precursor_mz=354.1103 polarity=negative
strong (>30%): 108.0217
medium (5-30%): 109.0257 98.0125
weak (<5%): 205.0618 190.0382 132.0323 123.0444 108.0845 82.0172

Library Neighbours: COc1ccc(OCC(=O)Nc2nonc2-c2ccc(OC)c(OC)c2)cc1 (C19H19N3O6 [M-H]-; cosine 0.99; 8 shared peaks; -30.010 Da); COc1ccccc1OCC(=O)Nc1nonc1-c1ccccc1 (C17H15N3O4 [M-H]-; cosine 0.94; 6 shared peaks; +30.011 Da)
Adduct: [M-H]-
Formula: C18H17N3O5
Precursor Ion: C18H16N3O5-
Smiles: COc1ccc(OCC(=O)Nc2nonc2-c2ccc(OC)cc2)cc1
Name: 2-(4-methoxyphenoxy)-N-[4-(4-methoxyphenyl)-1,2,5-oxadiazol-3-yl]acetamide
Instrument: Bruker timsTOF Pro 2
Collision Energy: 40 eV
Ccs: 181.7
